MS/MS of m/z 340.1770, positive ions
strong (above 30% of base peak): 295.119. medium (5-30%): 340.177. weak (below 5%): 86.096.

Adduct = [M+H]+
Formula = C18H21N5O2
Fragments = 295.119 C16H15N4O2+
Class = Organoheterocyclic compounds > Pyrazolopyrimidines > Pyrazolo1,5-apyrimidines
Smiles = CN(C)CCCNc1ccn2ncc(-c3ccc4c(c3)OCO4)c2n1
Name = RET-IN-3
Instrument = Orbitrap ID-X
Collision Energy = 20% (normalized)
